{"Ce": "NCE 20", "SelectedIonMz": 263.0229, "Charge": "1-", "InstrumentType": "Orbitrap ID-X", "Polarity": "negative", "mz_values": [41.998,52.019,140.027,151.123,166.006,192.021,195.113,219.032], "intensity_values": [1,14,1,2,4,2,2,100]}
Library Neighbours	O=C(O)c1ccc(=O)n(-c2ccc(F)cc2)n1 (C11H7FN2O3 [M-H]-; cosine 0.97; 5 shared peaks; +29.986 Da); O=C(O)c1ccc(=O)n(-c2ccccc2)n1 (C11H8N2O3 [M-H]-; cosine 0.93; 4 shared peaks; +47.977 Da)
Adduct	[M-H]-
Candidate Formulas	C12H9ClN2O3 (0.0 ppm), C7H6F2N4O5 (-1.7 ppm), C8H13ClF3O2P (+3.0 ppm); 23 CHNOPSFCl formulas within 5 ppm
Formula	C12H9ClN2O3
Precursor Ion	C12H8ClN2O3-
Neutral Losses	CO2 (carbon dioxide) to 219.032
Rdbe	9
Groups	carboxylic acid; benzene ring; aryl chloride
Smiles	Cc1ccc(-n2nc(C(=O)O)ccc2=O)cc1Cl
